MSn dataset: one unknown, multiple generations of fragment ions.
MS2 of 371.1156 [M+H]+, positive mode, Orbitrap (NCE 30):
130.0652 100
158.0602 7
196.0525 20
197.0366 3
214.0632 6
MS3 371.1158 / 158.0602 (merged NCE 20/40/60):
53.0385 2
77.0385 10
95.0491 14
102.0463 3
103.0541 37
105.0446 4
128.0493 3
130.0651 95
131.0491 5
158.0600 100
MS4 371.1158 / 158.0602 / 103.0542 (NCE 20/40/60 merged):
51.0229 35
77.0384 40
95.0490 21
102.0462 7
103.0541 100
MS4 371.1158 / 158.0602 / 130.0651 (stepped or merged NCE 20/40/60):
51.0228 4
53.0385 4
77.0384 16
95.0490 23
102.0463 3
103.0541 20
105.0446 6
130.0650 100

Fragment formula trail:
C20H20ClN2O3+, minus C10H12ClNO2 gives C10H8NO+, minus C2HNO gives C8H7+
C20H20ClN2O3+, minus C10H12ClNO2 gives C10H8NO+, minus CO gives C9H8N+
Formula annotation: C20H19ClN2O3. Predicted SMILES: O=C(O)CC(CNC(=O)Cc1c[nH]c2ccccc12)c1ccc(Cl)cc1.
